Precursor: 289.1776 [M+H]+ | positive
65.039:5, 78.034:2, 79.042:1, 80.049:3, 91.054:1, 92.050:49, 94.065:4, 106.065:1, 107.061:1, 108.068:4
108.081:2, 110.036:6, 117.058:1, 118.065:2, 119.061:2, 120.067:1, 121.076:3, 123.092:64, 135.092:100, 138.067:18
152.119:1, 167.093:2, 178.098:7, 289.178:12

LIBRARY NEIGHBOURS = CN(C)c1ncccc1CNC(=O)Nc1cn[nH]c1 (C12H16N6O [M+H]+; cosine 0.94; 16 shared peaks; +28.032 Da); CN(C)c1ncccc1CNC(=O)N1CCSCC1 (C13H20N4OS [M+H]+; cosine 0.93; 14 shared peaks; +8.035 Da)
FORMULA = C14H20N6O
FRAGMENTS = 135.092 C8H11N2+, 123.092 C7H11N2+, 92.050 C6H6N+
GROUPS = urea; pyridine; pyrazole
SMILES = CCn1cc(NC(=O)NCc2cccnc2N(C)C)cn1
NAME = 1-{[2-(dimethylamino)pyridin-3-yl]methyl}-3-(1-ethyl-1H-pyrazol-4-yl)urea
INSTRUMENT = Bruker timsTOF Pro 2
COLLISION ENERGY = stepped 20/40/60 eV
CCS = 170.8
